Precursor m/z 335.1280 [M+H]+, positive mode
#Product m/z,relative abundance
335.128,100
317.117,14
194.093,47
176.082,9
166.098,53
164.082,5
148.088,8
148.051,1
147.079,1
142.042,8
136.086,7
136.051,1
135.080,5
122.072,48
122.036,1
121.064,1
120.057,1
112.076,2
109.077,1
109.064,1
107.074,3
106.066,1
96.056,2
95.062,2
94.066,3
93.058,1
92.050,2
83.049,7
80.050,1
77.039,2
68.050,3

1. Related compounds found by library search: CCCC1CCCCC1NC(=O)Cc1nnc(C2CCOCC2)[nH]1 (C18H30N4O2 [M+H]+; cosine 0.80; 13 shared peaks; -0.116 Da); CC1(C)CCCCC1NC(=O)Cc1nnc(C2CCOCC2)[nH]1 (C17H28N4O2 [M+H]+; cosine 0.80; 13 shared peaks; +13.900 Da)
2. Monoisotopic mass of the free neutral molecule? 334.1197
3. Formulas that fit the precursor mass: C14H24ClN2O3P (-1.7 ppm), C9H18F4N6OS (+2.5 ppm), C16H19ClN4O2 (+3.2 ppm), C15H20F2O6 (-6.2 ppm), C15H23ClO6 (+7.2 ppm); 76 CHNOPSFCl formulas within 10 ppm
4. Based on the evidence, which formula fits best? C16H19ClN4O2
5. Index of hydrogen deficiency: 9
6. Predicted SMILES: Cc1ccc(NC(=O)Cc2nnc(C3CCOCC3)[nH]2)cc1Cl
7. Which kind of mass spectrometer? Bruker timsTOF Pro 2
8. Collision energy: stepped 20/40/60 eV
9. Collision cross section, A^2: 188.6
